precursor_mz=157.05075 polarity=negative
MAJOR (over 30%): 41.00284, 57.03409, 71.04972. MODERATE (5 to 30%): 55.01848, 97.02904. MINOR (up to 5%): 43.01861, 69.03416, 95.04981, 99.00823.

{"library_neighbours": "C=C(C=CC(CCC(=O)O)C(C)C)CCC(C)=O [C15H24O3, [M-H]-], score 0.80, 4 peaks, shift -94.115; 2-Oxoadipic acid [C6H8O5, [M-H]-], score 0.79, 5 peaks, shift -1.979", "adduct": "[M-H]-", "neutral_mass": "158.0579", "formula": "C7H10O4", "fragments": "71.04972 C4H7O-; 57.03409 C3H5O-; 41.00284 C2HO-", "class": "Organic acids and derivatives > Keto acids and derivatives > Medium-chain keto acids and derivatives", "groups": "carboxylic acid, ketone", "smiles": "CC(=O)CC(=O)CCC(=O)O", "name": "4,6-DIOXOHEPTANOIC ACID", "instrument": "Orbitrap ID-X", "collision_energy": "60% (normalized)"}
